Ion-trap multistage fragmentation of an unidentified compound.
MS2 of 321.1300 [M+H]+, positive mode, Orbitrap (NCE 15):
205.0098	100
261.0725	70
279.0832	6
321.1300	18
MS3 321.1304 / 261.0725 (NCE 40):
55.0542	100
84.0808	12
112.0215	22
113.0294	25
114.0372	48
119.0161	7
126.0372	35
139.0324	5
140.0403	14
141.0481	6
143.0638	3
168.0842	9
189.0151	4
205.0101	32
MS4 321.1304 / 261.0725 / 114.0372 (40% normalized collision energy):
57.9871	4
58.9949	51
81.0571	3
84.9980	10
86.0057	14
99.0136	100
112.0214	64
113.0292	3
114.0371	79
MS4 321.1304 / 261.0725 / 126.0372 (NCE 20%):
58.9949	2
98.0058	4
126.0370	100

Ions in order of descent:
C13H25N2O3S2+, minus C3H8O gives C10H17N2O2S2+, minus C5H9NO2S gives C5H8NS+
C13H25N2O3S2+, minus C3H8O gives C10H17N2O2S2+, minus C4H9NO2S gives C6H8NS+
Q: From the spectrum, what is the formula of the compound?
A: C13H24N2O3S2
Q: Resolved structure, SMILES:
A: CC(C)OC(C)(C)CS(=O)(=O)NCC(C)c1nccs1
